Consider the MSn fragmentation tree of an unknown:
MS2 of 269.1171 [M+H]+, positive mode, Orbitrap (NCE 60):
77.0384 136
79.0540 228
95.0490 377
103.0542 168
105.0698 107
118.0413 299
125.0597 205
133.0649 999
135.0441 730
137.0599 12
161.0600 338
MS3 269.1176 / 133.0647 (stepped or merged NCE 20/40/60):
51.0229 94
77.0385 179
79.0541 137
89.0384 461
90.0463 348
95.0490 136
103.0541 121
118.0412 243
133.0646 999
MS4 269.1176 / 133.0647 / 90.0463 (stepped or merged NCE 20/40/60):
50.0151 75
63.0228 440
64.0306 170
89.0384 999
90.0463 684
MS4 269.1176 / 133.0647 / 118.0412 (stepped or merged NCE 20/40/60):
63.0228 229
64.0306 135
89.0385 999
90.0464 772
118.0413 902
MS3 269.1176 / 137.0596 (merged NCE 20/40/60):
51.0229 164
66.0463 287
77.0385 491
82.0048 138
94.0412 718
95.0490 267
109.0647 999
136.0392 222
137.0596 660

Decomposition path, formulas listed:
C17H17O3+, minus C8H8O2 gives C9H9O+, minus C2H3O gives C7H6+
C17H17O3+, minus C8H8O2 gives C9H9O+, minus CH3 gives C8H6O+
C17H17O3+, minus C9H8O gives C8H9O2+
Formula	C17H16O3
Name	4,4'-Dimethoxychalcone
Smiles	COc1ccc(C=CC(=O)c2ccc(OC)cc2)cc1
